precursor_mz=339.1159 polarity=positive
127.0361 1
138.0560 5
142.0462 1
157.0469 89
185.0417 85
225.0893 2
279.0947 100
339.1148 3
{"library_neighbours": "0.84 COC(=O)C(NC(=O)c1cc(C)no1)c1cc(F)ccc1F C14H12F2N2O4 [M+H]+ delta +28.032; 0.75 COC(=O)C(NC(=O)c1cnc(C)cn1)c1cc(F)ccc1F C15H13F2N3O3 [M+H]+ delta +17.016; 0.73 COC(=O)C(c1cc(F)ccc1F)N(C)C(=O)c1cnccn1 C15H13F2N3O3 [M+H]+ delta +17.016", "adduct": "[M+H]+", "neutral_mass": "338.1078", "candidate_formulas": "C13H23ClF4OS (-2.4 ppm), C16H16F2N2O4 (+2.4 ppm), C10H21ClF2N2O6 (+8.9 ppm); 82 CHNOPSFCl formulas within 10 ppm", "formula": "C16H16F2N2O4", "smiles": "COC(=O)C(NC(=O)c1cc(C(C)C)no1)c1ccc(F)cc1F", "instrument": "Bruker timsTOF Pro 2", "collision_energy": "20 eV", "ccs": "177.4"}
